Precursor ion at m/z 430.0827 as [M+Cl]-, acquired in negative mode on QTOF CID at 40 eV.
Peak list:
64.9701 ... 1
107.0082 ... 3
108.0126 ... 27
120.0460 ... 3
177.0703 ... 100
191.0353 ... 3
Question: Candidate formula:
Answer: C15H20F3N3O4S
Question: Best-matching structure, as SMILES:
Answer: CCNS(=O)(=O)C1CCN(C(=O)NCc2ccc(OC(F)F)c(F)c2)C1
Question: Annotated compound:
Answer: N-{[4-(difluoromethoxy)-3-fluorophenyl]methyl}-3-(ethylsulfamoyl)pyrrolidine-1-carboxamide
